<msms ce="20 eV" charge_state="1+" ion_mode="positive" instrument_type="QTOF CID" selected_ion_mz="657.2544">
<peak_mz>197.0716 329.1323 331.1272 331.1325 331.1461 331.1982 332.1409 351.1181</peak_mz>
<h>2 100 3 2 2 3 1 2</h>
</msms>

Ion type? [2M+H]+. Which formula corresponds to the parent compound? C18H20N2O2S. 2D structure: c1ccc(C)cc1CC(=O)N1CCN(C(=O)c2ccsc2)CC1.
